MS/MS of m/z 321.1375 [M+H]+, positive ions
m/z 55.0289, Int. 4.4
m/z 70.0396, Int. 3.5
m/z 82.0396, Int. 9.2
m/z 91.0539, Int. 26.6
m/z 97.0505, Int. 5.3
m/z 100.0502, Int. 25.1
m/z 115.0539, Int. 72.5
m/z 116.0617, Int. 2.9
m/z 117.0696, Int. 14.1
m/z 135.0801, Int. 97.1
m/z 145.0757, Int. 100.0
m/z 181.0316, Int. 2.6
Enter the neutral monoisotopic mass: 320.1307
Neutral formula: C15H20N4O2S
Diagnostic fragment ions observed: 91.0539 = benzyl/tropylium
Can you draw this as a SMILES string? CC(C)n1ncnc1CNS(=O)(=O)c1ccc2c(c1)CCC2
Instrument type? Orbitrap ID-X
CE: NCE 60%
